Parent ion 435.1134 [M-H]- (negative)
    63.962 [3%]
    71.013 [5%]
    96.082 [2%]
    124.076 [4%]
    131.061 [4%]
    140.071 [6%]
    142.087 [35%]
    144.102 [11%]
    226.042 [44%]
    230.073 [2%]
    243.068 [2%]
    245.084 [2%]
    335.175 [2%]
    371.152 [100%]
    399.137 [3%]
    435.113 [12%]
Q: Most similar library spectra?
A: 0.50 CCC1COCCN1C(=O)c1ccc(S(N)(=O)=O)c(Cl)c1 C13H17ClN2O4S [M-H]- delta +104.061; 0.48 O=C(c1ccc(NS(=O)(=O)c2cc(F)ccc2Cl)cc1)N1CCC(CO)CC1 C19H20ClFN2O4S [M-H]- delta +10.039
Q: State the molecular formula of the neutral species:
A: C21H25ClN2O4S
Q: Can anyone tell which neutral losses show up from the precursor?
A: O2S (sulfur dioxide) to 371.152
Q: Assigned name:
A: Tianeptine
Q: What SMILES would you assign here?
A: CN1c2ccccc2C(NCCCCCCC(=O)O)c2ccc(Cl)cc2S1(=O)=O
Q: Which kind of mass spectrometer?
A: Orbitrap ID-X, MSn scans merged into one pseudo-MS2
Q: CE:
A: merged NCE 20/30/40/60
